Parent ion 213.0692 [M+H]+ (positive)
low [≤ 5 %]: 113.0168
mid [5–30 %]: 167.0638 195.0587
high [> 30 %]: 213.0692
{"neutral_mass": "212.0619", "formula": "C9H12N2O2S", "fragments": "195.0587 C9H11N2OS+; 167.0638 C8H11N2S+", "smiles": "O=C(O)C1CCN(c2nccs2)CC1", "instrument": "Orbitrap ID-X", "collision_energy": "NCE 20"}
